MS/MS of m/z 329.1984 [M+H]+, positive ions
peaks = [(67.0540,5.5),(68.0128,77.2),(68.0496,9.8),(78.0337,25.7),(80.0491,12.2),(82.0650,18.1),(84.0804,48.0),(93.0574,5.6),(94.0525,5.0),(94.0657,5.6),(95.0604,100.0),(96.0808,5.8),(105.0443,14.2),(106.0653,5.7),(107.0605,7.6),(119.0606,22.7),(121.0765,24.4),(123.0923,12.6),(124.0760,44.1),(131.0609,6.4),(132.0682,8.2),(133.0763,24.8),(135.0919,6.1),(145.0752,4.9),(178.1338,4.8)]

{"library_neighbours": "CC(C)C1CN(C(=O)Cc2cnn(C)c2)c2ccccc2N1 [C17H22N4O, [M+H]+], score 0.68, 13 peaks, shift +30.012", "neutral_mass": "328.1899", "formula": "C18H24N4O2", "smiles": "N1(C(=O)c2cc(C(C)CC)no2)CCC(Nc2cccnc2)CC1", "instrument": "Bruker timsTOF Pro 2", "collision_energy": "60 eV", "ccs": "184.3"}
